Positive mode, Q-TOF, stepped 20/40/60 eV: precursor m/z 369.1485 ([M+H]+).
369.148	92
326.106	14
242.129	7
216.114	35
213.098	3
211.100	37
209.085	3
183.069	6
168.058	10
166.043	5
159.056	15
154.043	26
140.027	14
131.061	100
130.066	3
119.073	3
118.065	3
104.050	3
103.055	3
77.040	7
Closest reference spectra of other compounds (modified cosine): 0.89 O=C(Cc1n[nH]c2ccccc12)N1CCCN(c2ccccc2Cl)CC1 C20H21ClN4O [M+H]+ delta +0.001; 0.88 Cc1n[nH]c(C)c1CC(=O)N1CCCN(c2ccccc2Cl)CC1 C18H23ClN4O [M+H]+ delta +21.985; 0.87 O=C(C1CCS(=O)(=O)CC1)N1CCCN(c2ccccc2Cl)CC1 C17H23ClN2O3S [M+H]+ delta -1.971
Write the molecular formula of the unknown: C20H21ClN4O
Candidate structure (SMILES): O=C(Cc1ccc2cn[nH]c2c1)N1CCCN(c2ccccc2Cl)CC1
